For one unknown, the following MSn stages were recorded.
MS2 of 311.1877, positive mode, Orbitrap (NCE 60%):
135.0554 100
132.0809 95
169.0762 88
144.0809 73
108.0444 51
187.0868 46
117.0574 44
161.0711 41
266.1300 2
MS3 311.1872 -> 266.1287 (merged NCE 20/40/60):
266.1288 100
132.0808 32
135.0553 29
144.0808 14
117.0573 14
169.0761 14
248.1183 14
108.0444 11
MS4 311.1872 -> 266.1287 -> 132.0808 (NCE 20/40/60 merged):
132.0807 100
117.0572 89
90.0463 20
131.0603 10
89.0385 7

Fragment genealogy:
C18H23N4O+ -(C2H7N)-> C16H16N3O+ -(C7H6N2O)-> C9H10N+
1. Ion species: [M+H]+
2. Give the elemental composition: C18H22N4O
3. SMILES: CN(C)C(=O)c1cccnc1N1CCC(c2ccccn2)CC1
